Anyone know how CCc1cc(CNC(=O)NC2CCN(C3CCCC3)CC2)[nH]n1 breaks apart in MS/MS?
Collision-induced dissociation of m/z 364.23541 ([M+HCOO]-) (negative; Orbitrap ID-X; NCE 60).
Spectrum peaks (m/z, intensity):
44.99772 100
95.06092 14
124.08746 52
